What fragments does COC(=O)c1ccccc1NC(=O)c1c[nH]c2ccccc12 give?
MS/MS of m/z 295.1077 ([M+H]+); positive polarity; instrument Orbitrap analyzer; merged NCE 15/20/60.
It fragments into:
strong (>30%): 144.0444
medium (5-30%): 116.0498
weak (<5%): 89.0387
